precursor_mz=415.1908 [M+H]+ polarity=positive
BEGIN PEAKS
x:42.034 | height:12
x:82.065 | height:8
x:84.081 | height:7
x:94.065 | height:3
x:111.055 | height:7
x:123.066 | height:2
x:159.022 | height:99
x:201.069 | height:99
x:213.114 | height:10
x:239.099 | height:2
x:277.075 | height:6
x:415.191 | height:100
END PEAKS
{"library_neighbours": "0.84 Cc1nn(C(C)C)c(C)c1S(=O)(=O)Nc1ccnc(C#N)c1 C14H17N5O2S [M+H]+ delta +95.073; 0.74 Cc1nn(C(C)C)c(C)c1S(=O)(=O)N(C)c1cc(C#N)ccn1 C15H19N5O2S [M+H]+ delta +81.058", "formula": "C20H26N6O2S", "fragments": "213.114 C12H13N4+, 201.069 C8H13N2O2S+, 159.022 C5H7N2O2S+, 82.065 C5H8N+, 42.034 C2H4N+", "smiles": "n1cc(C#N)ccc1N1CC2CCN(S(=O)(=O)c3c(C)nn(C(C)C)c3C)C2C1", "instrument": "Orbitrap ID-X", "collision_energy": "NCE 20/45/60 merged"}
